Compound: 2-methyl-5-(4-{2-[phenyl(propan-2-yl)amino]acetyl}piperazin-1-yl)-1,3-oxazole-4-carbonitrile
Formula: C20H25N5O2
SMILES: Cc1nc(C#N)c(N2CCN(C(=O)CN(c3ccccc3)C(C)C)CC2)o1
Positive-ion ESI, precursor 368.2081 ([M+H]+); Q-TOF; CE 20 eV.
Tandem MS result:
{106.0656, 21} "C7H8N+"|{148.1128, 65} "C10H14N+"|{193.1092, 16} "C9H13N4O+"|{326.1618, 43} "C17H20N5O2+"|{368.2089, 100} "C20H26N5O2+"
